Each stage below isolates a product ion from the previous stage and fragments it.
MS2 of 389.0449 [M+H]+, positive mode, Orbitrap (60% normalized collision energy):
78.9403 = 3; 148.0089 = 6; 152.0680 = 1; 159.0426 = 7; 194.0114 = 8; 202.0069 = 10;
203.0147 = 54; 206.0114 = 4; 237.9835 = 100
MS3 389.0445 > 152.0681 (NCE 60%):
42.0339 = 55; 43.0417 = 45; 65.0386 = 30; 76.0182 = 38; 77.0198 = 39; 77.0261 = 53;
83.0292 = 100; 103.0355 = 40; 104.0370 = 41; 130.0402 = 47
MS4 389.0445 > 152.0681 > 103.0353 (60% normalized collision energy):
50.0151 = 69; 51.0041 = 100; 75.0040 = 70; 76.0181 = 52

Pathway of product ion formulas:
C15H13ClF3N4OS+ -(C9H4ClN3OS)-> C6H9F3N+ -(CH4FN)-> C5H5F2+
formula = C15H12ClF3N4OS
smiles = O=C(Nc1cnc(-c2ccc(Cl)s2)nc1)N1CC2CC2(C(F)(F)F)C1
